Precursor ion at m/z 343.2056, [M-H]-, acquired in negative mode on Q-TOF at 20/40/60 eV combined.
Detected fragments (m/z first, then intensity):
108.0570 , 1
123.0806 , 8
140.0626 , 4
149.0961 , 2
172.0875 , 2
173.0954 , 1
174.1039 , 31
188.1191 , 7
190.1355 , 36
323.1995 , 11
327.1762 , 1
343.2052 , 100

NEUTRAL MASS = 344.2125
CANDIDATE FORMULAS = C18H25FN6 (+1.2 ppm), C17H32N2O3S (-1.4 ppm), C11H30FN6O3P (+8.1 ppm); 26 CHNOPSFCl formulas within 10 ppm
FORMULA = C18H25FN6
FRAGMENTS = 323.1995 C18H23N6-; 190.1355 C11H16N3-; 174.1039 C10H12N3-
GROUPS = pyrrolidine, pyrimidine, aryl fluoride
SMILES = CCc1ncnc(N2CC(c3nc(C(C)C)n[nH]3)C(C3CC3)C2)c1F
